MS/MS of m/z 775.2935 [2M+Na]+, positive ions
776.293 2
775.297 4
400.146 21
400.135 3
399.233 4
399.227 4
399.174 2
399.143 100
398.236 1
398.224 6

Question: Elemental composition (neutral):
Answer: C21H20N4O3
Question: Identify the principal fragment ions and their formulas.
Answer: 399.143 C21H20N4NaO3+
Question: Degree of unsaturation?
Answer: 14
Question: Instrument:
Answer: Bruker timsTOF Pro 2
Question: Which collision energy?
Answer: 20 eV
Question: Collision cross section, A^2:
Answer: 273.2
